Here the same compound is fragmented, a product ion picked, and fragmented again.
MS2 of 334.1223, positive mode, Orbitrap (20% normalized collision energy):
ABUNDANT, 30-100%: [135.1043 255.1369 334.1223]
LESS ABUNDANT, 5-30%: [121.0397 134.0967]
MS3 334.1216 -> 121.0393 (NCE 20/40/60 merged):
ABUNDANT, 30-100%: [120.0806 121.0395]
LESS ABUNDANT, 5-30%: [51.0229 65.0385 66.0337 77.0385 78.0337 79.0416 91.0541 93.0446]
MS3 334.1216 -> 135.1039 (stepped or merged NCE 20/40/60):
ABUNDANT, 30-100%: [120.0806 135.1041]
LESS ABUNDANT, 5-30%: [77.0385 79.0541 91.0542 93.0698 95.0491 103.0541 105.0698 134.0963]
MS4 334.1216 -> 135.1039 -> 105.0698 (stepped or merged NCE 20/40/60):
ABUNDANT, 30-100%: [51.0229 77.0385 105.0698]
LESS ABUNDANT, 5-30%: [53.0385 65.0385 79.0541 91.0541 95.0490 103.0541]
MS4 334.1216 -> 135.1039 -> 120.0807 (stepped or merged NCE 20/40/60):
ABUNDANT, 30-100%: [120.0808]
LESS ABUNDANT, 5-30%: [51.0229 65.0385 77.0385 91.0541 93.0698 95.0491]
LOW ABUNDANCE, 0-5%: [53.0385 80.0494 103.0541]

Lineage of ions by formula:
C16H20N3O3S+ -(C10H15NO2S)-> C6H5N2O+
C16H20N3O3S+ -(C7H7N2O3S)-> C9H13N+ -(CH4N)-> C8H9+
C16H20N3O3S+ -(C7H7N2O3S)-> C9H13N+ -(CH3)-> C8H10N+
1. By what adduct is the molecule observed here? [M+H]+
2. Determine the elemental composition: C16H19N3O3S
3. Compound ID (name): 2-[2,5-dimethyl(methylsulfonyl)anilino]-N-(3-pyridinyl)acetamide
4. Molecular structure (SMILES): O=S(C)(=O)N(CC(=O)Nc1cccnc1)c1cc(C)ccc1C
